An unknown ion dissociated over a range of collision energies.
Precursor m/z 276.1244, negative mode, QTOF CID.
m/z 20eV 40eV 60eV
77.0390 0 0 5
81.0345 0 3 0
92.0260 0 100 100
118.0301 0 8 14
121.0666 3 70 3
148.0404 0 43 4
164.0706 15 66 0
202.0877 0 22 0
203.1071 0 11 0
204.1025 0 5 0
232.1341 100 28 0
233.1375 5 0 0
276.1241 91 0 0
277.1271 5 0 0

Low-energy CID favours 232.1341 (C14H18NO2-), whereas high-energy CID favours 92.0260 (C6H4O-).
- Adduct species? [M-H]-
- Major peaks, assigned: 232.1341 C14H18NO2-; 203.1071 C13H15O2-; 202.0877 C12H12NO2-; 164.0706 C9H10NO2-; 148.0404 C8H6NO2-; 121.0666 C8H9O-; 118.0301 C7H4NO-; 92.0260 C6H4O-
- Which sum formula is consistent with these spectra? C15H19NO4
- 2D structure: CCOc1cccc(C(=O)N2CCC(C)(C(=O)O)C2)c1
